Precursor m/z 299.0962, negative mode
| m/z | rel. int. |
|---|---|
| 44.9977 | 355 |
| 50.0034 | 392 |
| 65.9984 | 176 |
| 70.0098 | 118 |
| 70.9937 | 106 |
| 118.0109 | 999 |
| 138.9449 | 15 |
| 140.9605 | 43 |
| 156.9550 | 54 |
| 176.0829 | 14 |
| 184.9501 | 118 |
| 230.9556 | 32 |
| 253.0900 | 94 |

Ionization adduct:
[M+HCOO]-
Possible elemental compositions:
C11H12F2N4O (+0.3 ppm), C11H20F2S2 (+2.2 ppm), C14H11FN4 (+4.8 ppm); 9 CHNOPSFCl formulas within 5 ppm
Elemental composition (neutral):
C11H12F2N4O
Proposed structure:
CCc1cc(NCc2cc(C(F)F)on2)ncn1
Which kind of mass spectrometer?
Orbitrap ID-X, MSn scans merged into one pseudo-MS2
Collision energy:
NCE 15/20/40/60 merged
